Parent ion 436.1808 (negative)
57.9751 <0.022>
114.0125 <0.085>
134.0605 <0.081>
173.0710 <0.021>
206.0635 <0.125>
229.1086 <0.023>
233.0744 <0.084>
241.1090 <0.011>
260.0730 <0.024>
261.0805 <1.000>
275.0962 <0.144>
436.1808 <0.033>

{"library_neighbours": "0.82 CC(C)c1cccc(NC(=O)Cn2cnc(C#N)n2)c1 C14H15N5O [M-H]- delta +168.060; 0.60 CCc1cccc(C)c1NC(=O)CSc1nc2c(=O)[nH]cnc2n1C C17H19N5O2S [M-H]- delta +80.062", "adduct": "[M-H]-", "neutral_mass": "437.1885", "candidate_formulas": "C18H28ClN9S (+0.9 ppm), C23H27N5O2S (-1.1 ppm), C11H30F2N9O3PS (-3.9 ppm); 77 CHNOPSFCl formulas within 5 ppm", "formula": "C23H27N5O2S", "rdbe": "13", "smiles": "CCc1cccc(C)c1NC(=O)CSc1nnc(CNC(=O)c2cccc(C)c2)n1C", "instrument": "Orbitrap ID-X", "collision_energy": "30% (normalized)"}
